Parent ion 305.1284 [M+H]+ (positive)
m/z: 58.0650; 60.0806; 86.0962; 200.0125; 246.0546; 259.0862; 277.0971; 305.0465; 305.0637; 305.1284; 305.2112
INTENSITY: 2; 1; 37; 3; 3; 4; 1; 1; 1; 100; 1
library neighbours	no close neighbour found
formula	C11H20N4O4S
neutral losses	C2H6O (ethanol) to 259.0862
smiles	CCOC(=O)c1cn[nH]c1S(=O)(=O)NCCN(C)CC
instrument	Orbitrap ID-X
collision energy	20% (normalized)
